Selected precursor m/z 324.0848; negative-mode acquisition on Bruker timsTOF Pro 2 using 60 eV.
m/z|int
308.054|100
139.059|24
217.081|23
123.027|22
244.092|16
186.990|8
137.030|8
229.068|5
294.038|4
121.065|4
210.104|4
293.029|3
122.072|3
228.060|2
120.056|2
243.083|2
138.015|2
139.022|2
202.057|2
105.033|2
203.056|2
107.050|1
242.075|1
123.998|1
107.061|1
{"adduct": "[M-H]-", "formula": "C14H19N3O2S2", "smiles": "CCc1ncc(NS(=O)(=O)c2ccc(C(C)(C)C)s2)cn1", "name": "5-tert-butyl-N-(2-ethylpyrimidin-5-yl)thiophene-2-sulfonamide"}
